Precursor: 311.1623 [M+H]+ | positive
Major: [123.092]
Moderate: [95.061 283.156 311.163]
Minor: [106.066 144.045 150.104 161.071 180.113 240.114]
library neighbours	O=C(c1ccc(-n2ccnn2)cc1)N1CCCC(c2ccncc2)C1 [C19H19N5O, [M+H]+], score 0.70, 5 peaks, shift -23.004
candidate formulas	C16H18N6O (+2.6 ppm), C14H28FO2PS (+6.0 ppm), C20H22O3 (-6.0 ppm), C11H18F4N6 (+6.8 ppm), C15H22N2O5 (+6.9 ppm); 33 CHNOPSFCl formulas within 10 ppm
formula	C16H18N6O
fragments	150.104 C8H12N3+; 123.092 C7H11N2+; 95.061 C5H7N2+
smiles	n1nc(C(=O)NC(C)Cc2cc(C)[nH]n2)cn1-c1ccccc1
instrument	Bruker timsTOF Pro 2
collision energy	20 eV
ccs	180.8
